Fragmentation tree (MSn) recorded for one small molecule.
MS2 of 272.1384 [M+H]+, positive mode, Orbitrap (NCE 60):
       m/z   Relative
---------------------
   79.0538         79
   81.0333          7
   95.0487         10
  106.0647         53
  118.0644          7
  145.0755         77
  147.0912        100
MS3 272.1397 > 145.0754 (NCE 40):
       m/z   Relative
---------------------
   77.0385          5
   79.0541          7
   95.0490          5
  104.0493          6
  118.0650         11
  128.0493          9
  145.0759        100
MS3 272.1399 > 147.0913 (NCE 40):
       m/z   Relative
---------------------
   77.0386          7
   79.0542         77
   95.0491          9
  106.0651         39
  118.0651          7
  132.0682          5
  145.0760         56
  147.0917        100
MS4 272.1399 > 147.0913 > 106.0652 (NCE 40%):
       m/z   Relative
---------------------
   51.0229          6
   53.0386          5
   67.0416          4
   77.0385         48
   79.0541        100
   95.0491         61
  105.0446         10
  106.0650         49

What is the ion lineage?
C15H18N3O2+ -(C6H9NO2)-> C9H9N2+
C15H18N3O2+ -(C6H7NO2)-> C9H11N2+ -(C2H3N)-> C7H8N+
- Elemental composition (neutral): C15H17N3O2
- Structure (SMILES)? C(C(=O)NC1CCCc2nc(C)ncc21)c1ccco1
